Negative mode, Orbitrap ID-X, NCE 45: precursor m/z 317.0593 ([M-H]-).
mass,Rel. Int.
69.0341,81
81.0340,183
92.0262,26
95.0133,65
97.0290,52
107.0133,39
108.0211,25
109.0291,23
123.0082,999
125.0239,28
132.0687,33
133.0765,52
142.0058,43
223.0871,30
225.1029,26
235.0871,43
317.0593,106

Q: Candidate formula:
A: C15H14N2O4S
Q: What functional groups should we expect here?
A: aniline nitrogen, sulfonamide, benzene ring, pyridine
Q: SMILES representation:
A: O=S(=O)(Nc1cnc2c(c1)CCC2)c1cccc2c1OCO2
